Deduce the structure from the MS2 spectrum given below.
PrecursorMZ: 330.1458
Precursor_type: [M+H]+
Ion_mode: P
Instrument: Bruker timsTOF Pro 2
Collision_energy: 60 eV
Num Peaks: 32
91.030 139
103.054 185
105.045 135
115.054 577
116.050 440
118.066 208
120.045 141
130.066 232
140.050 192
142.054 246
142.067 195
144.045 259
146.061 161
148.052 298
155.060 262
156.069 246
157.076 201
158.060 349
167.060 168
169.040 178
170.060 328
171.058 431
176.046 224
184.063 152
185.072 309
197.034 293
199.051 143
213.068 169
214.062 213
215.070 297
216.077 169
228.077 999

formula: C17H19N3O4
groups: amide, alcohol, pyridine, furan
smiles: O=C(NCCCO)c1cc(-c2cc(C)oc2C)nc2onc(C)c12
name: 6-(2,5-dimethylfuran-3-yl)-N-(3-hydroxypropyl)-3-methyl-[1,2]oxazolo[5,4-b]pyridine-4-carboxamide
